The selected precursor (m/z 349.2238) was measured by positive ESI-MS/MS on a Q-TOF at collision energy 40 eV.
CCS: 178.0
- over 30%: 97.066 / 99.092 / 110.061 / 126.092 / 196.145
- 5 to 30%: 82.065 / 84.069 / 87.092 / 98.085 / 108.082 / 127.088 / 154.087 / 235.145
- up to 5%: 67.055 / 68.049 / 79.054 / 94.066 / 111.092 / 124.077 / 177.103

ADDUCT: [M+H]+
NEUTRAL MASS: 348.2161
PRECURSOR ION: C18H29N4O3+
FORMULA: C18H28N4O3
GROUPS: amide; secondary amine; tertiary amine; piperazine; pyrrolidine
SMILES: Cc1nc(CN2CCN(C(=O)C34CCOCC3CNC4)CC2)oc1C
